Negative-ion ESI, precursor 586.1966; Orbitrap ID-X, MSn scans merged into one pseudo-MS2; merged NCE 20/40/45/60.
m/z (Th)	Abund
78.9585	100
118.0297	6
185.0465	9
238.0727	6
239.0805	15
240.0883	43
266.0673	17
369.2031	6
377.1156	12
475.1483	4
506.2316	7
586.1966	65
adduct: [M-H]-
neutral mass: 587.2057
formula: C26H31FN7O6P
fragments: 506.2316 C26H29FN7O3-; 475.1483 C20H24N6O6P-; 118.0297 C7H4NO-; 78.9585 O3P-
rdbe: 15
class: Benzodiazines
smiles: [nH]1nc(Nc2ncnc3cc(OCCCN(CC)CCOP(=O)(O)O)ccc23)cc1CC(=O)Nc1cccc(F)c1
name: Barasertib
